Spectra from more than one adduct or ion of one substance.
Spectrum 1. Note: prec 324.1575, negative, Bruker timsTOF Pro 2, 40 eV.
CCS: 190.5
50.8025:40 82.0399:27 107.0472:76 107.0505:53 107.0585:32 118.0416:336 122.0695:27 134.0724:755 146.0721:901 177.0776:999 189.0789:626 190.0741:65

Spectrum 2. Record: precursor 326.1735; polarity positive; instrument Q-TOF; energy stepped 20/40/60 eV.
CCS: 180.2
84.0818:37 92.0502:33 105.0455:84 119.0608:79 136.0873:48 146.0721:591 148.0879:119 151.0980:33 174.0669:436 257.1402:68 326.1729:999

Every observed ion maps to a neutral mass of 325.1648 from 324.1575 as [M-H]-; 325.1662 from 326.1735 as [M+H]+.
Question: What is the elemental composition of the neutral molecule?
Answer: C16H19N7O
Question: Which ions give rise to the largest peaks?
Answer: from the [M-H]- precursor, 107.0585 C6H7N2-; 107.0472 C5H5N3-
Question: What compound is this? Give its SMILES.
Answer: Cc1cc(C(=O)N2CCCCC2c2nc[nH]n2)c2cnn(C)c2n1
